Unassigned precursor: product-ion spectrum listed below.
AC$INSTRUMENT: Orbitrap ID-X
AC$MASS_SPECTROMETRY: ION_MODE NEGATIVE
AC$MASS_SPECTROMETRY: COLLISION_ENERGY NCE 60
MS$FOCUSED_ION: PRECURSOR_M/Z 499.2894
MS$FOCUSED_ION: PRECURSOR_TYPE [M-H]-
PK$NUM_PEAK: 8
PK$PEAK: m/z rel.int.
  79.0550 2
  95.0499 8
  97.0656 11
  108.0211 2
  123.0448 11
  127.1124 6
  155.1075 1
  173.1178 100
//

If [M-H]- is correct, the neutral compound is 499.2894 + 1.0073 = 500.2967 Da.
Filtering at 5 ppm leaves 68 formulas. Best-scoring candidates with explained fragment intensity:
C23H36N10O3 -1.0 ppm, 100%
C30H44O4S +1.3 ppm, 100%
C26H44O9 -3.7 ppm, 100%
Tie-break: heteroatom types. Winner C26H44O9 (-3.7 ppm, RDBE 5); runner-up C23H36N10O3 needs more element kinds.
Taking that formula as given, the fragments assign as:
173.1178 C9H17O3-, loss of C17H26O6
127.1124 C8H15O-, loss of C18H28O8
123.0448 C7H7O2-, loss of C19H36O7
97.0656 C6H9O-, loss of C20H34O8
95.0499 C6H7O-, loss of C20H36O8
Substructures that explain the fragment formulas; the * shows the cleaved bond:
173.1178 *OCCCCCCCCC(=O)O
The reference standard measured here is Mupirocin, C26H44O9, CC(=CC(=O)OCCCCCCCCC(=O)O)CC1OCC(CC2OC2C(C)C(C)O)C(O)C1O.
Predicted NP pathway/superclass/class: Polyketides / Linear polyketides / Open-chain polyketides
Top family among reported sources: Pseudomonadaceae
